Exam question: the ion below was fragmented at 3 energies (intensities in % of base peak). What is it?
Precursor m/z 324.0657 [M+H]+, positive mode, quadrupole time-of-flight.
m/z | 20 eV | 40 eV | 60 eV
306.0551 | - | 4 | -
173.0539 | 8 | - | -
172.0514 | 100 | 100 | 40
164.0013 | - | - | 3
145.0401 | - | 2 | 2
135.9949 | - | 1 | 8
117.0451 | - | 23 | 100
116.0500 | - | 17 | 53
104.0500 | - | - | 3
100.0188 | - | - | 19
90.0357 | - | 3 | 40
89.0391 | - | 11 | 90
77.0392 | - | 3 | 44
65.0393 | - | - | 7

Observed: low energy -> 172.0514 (C9H6N3O+) base peak; high energy -> 117.0451 (C7H5N2+) base peak.
Molecular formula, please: C16H10ClN5O
What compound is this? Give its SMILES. N#Cc1ccc(NC(=O)c2cnn(-c3ccccc3)n2)cc1Cl
Annotated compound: N-(3-chloro-4-cyanophenyl)-2-phenyl-2H-1,2,3-triazole-4-carboxamide
